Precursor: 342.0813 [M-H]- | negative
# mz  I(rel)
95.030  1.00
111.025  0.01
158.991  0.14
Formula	C15H18FNO5S
Precursor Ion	C15H17FNO5S-
Fragments	95.030 C6H4F-
Groups	carboxylic acid, amide, sulfone, benzene ring, pyrrolidine, aryl fluoride
Smiles	CC(CC(=O)N1CCC(C(=O)O)C1)S(=O)(=O)c1ccc(F)cc1
Instrument	Bruker timsTOF Pro 2
Collision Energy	60 eV
Ccs	180.8
